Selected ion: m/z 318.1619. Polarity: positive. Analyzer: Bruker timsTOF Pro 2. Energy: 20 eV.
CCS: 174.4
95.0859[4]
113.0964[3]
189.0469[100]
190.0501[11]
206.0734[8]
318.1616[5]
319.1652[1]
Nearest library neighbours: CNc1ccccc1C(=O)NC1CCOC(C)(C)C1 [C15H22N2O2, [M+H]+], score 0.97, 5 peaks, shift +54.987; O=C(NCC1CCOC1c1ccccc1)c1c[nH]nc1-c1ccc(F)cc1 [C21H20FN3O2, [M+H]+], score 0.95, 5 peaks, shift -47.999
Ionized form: [M+H]+
Which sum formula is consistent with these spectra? C17H20FN3O2
Which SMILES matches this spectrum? CC1(C)CC(NC(=O)c2c(F)cccc2-n2cccn2)CCO1
